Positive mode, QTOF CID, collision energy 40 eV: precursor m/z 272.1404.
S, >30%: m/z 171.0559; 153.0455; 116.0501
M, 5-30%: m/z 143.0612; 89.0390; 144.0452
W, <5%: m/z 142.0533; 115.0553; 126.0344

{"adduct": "[M+H]+", "formula": "C15H17N3O2", "smiles": "O=C(NCC1CCCO1)c1ccccc1-c1cn[nH]c1", "name": "N-[(oxolan-2-yl)methyl]-2-(1H-pyrazol-4-yl)benzamide"}
